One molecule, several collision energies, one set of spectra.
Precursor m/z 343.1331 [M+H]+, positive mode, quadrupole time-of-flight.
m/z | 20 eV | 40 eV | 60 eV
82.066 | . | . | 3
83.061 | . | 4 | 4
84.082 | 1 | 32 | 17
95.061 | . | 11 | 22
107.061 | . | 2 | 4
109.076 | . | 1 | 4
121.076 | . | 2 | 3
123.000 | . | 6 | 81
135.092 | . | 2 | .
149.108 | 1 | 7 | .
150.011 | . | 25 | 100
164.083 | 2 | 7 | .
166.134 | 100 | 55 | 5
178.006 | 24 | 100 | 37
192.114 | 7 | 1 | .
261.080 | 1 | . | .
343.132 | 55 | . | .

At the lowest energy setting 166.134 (C9H16N3+) is the base peak; at the highest, 150.011 (C8H5ClN+) is.
Formula: C18H19ClN4O
Smiles: Cn1cc(C2CCN(C(=O)c3[nH]c4ccccc4c3Cl)CC2)cn1
